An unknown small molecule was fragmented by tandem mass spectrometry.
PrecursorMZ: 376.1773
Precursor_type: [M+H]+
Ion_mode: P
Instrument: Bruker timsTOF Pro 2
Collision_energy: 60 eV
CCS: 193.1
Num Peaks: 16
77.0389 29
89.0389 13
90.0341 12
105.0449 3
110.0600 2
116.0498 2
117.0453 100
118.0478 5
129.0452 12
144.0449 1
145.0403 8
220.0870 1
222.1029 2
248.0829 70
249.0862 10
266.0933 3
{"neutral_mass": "375.1695", "precursor_ion": "C21H22N5O2+", "fragments": "248.0829 C15H10N3O+; 129.0452 C8H5N2+; 117.0453 C7H5N2+; 90.0341 C6H4N+; 77.0389 C6H5+", "diagnostic_ions": "77.0389 = phenyl", "formula": "C21H21N5O2", "rdbe": "14", "groups": "amide, benzene ring, piperidine", "smiles": "C(=O)(c1nc(-c2ccccc2)n(-c2ccccc2)n1)N1CCCCC1C(N)=O"}
